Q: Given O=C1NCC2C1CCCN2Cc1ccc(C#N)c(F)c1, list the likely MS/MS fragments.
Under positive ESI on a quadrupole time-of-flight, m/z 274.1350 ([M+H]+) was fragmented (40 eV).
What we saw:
strong (>30%): 134.0404 [C8H5FN+]
medium (5-30%): 107.0292 [C7H4F+] 124.0757 [C7H10NO+] 123.0916 [C7H11N2+] 110.0604 [C6H8NO+] 82.0288 [C4H4NO+]
weak (<5%): 96.0446 [C5H6NO+] 229.1143 [C14H14FN2+] 96.0812 [C6H10N+] 79.0545 [C6H7+] 81.0697 [C6H9+] 84.0445 [C4H6NO+] 140.0952 [C7H12N2O+]
Ion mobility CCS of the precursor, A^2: 167.8
